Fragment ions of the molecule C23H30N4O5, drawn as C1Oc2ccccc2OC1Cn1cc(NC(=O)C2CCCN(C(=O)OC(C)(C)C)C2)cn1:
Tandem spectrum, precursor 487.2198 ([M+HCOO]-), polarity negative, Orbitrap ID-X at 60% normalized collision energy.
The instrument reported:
[(109.0289 100.0) C6H5O2-; (341.1609 45.7); (108.0206 16.1) C4H2N3O-; (44.9977 9.3) CHO2-; (93.0452 9.1) C5H5N2-; (66.0343 8.0) C4H4N-; (91.0295 6.3) C5H3N2-; (204.1133 6.2) C11H14N3O-; (219.0878 4.8); (193.1085 4.6); (147.0431 4.6) C7H5N3O-; (83.0496 3.6) C5H7O-]
